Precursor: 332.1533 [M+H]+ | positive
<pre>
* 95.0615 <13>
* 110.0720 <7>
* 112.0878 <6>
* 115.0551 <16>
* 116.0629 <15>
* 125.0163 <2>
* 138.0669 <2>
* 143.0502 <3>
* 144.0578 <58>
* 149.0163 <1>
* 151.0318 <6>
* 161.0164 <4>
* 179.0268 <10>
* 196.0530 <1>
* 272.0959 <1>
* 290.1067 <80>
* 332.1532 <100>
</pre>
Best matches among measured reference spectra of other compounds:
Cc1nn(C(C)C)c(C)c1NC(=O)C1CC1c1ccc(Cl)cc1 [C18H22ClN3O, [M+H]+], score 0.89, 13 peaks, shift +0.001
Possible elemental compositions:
C14H23FN3O3P (-0.3 ppm), C12H26FNO6S (-1.4 ppm), C10H20F3N5O4 (-2.2 ppm), C18H22ClN3O (+2.7 ppm); 44 CHNOPSFCl formulas within 10 ppm
Deduce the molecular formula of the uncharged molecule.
C18H22ClN3O
Determine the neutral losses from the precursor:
C3H6 (propene) to 290.1067
RDB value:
9
Tentative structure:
Cc1nn(C(C)C)c(C)c1NC(=O)C1CC1c1cccc(Cl)c1
Instrument:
Bruker timsTOF Pro 2
Collision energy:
20/40/60 eV combined
CCS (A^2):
192.5
